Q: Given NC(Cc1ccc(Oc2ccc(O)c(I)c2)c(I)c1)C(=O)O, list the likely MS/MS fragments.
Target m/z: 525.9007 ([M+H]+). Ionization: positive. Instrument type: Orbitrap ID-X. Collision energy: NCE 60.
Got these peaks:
118.0651/100 C8H8N+
91.0542/68 C7H7+
311.9658/54 C12H9IO2+
244.9707/49 C8H8IN+
134.0601/44 C8H8NO+
181.0653/43
157.0651/39
185.0602/33
117.0574/32 C8H7N+
324.9736/29 C13H10IO2+
237.0556/26
129.0700/25
352.9918/23 C14H12INO2+
234.9261/23 C6H4IO2+
210.0684/18
153.0701/17
209.0605/15
198.0681/14
184.0524/14
325.9814/14 C13H11IO2+
